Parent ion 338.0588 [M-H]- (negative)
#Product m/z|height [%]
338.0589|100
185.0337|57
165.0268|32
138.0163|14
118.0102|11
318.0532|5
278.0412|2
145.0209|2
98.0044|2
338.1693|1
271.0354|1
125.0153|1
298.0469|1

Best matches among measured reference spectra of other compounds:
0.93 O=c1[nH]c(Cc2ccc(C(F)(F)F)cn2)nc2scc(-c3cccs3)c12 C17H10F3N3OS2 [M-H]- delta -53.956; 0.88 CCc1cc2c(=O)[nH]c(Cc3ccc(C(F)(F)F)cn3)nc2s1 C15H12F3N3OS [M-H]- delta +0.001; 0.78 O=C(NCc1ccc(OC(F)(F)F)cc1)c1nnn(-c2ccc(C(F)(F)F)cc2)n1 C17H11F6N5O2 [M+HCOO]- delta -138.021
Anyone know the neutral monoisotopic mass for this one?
339.0653
Top-ranked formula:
C15H12F3N3OS
For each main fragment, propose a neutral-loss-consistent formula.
318.0532 C15H10F2N3OS-; 138.0163 C7H2F2N-; 118.0102 C7HFN-
Molecular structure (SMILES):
Cc1sc2nc(Cc3ccc(C(F)(F)F)cn3)[nH]c(=O)c2c1C
Instrument:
Bruker timsTOF Pro 2
Which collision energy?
stepped 20/40/60 eV
CCS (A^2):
173.5
